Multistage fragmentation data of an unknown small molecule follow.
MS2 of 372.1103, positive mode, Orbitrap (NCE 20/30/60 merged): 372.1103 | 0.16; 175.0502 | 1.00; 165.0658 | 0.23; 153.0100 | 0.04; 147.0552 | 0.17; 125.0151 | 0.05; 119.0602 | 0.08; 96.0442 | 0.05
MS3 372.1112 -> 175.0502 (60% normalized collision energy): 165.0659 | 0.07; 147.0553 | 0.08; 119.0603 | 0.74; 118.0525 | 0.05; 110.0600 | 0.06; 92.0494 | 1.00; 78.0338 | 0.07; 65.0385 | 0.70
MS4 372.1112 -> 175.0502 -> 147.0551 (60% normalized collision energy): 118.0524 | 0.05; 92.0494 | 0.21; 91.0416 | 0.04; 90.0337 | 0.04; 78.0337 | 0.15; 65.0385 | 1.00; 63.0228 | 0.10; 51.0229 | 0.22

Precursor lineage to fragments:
C19H19ClN3O3+ -(C10H12ClNO)-> C9H7N2O2+ -(CO)-> C8H7N2O+
1. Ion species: [M+H]+
2. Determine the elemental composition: C19H18ClN3O3
3. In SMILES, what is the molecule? Cn1c(=O)[nH]c2cc(C(=O)N3CCC(Oc4ccccc4Cl)C3)ccc21
